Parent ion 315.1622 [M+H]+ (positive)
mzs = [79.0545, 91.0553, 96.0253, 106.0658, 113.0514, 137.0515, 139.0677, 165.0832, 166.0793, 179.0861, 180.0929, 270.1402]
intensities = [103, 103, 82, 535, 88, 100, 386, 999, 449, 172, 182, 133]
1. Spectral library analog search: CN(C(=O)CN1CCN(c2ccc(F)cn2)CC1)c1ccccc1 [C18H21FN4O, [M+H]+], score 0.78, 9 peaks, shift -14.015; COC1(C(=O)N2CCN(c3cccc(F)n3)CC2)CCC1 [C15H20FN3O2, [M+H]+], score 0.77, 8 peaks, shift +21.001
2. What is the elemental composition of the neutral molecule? C17H19FN4O
3. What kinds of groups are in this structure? amide; primary amine; benzene ring; pyridine; piperazine; aryl fluoride
4. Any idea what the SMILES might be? NC(C(=O)N1CCN(c2ccc(F)cn2)CC1)c1ccccc1
5. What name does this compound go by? 2-amino-1-[4-(5-fluoropyridin-2-yl)piperazin-1-yl]-2-phenylethan-1-one
6. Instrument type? Bruker timsTOF Pro 2
7. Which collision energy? 40 eV
8. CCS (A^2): 175.6
